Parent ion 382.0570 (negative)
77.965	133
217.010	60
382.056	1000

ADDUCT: [M-H]-
FORMULA: C12H21N3O5S3
SMILES: CCNC1CN(CCCOC)S(=O)(=O)c2sc(S(N)(=O)=O)cc21
NAME: Brinzolamide
INSTRUMENT: Orbitrap ID-X
COLLISION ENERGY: 20% (normalized)
